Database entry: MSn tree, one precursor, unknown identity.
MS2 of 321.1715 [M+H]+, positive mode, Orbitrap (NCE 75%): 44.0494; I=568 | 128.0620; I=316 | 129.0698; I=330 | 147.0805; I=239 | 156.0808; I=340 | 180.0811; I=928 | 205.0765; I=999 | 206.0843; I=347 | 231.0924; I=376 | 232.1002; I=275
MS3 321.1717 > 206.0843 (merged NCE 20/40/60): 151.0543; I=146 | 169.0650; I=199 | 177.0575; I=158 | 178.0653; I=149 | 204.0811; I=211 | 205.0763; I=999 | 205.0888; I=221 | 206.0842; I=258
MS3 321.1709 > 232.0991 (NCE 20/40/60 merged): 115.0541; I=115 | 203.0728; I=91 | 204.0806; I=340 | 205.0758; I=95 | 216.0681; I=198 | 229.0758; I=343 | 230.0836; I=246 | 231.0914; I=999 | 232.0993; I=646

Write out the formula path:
C19H21N4O+ -(C5H11N2O)-> C14H10N2+
C19H21N4O+ -(C3H9N2O)-> C16H12N2+
formula	C19H20N4O
class	Phenylpiperidines
smiles	NC(=O)c1cccc2cn(-c3ccc(C4CCCNC4)cc3)nc12
name	Niraparib
